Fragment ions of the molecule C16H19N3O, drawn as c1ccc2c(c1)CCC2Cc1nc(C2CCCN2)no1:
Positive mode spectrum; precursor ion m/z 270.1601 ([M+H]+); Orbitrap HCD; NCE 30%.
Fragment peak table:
abundant, over 30%:
70.0648 [C4H8N+]
less abundant, 5 to 30%:
101.1070	170.0597 [C11H8NO+]	184.0755 [C12H10NO+]	270.1604 [C16H20N3O+]
low abundance, up to 5%:
99.0913	142.0648	158.0596 [C10H8NO+]
